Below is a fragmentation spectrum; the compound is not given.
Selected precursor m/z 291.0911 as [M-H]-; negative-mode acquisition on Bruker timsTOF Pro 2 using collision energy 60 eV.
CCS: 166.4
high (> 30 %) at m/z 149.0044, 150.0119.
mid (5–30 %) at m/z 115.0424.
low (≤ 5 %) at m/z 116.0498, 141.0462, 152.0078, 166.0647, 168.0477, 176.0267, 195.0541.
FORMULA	C15H17ClN2O2
SMILES	CC1CCC(O)CN1C(=O)c1[nH]c2ccccc2c1Cl
NAME	rac-(3R,6R)-1-(3-chloro-1H-indole-2-carbonyl)-6-methylpiperidin-3-ol
